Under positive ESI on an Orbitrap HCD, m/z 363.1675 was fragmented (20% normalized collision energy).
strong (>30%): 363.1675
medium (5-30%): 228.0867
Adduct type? [M+Na]+. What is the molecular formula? C20H24N2O3. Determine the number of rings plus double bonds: 10. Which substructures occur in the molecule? amide; benzene ring. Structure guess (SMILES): c1cc(C(C)C)ccc1OC(C)C(=O)Nc1cccc(NC(C)=O)c1. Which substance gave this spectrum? N-[3-(acetylamino)phenyl]-2-(4-isopropylphenoxy)propanamide.
